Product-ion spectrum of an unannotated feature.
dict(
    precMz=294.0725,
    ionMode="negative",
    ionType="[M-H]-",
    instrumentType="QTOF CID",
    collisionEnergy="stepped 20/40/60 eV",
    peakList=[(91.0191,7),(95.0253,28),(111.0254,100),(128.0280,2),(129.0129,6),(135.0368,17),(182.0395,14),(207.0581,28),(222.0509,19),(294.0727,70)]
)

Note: [M-H]- assumed; M = 294.0725 + 1.0073 = 295.0798 Da.
Elemental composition C13H14FN3O2S (+2.4 ppm, RDBE 8), picked from 41 formulas within 10 ppm.
Main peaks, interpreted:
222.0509 C10H9FN3S-, loss of C3H4O2
182.0395 C7H8N3OS-, loss of C6H5FO
111.0254 C6H4FO-, loss of C7H9N3OS
91.0191 C6H3O-, loss of C7H10FN3OS
All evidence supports C13H14FN3O2S with the connectivity CCc1nnc(NC(=O)C(C)Oc2ccc(F)cc2)s1.
